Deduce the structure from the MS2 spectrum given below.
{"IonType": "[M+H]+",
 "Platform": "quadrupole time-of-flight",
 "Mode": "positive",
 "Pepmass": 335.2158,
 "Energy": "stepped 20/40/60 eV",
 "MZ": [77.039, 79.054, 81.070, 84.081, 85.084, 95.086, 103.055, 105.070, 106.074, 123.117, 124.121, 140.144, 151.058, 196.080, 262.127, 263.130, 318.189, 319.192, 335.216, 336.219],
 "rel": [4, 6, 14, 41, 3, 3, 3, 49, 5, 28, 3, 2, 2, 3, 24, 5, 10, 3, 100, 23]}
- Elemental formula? C19H30N2OS
- Proposed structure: Cc1cccc(CSCC(=O)NC2CC(C)(C)NC(C)(C)C2)c1
